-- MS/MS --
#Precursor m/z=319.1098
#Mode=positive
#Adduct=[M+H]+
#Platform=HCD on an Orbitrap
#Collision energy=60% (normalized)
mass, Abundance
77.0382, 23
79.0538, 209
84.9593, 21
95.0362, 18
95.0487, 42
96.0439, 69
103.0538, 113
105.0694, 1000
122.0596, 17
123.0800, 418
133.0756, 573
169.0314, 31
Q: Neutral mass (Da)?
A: 318.1038
Q: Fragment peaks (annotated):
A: 169.0314 C8H9O2S+; 133.0756 C8H9N2+; 105.0694 C8H9+; 103.0538 C8H7+; 96.0439 C5H6NO+
Q: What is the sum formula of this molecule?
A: C16H18N2O3S
Q: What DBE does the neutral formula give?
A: 9
Q: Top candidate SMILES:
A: C1C(Oc2cccnc2)CN1S(=O)(=O)c1ccc(C)c(C)c1
Q: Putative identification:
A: 3-{[1-(3,4-dimethylbenzenesulfonyl)azetidin-3-yl]oxy}pyridine
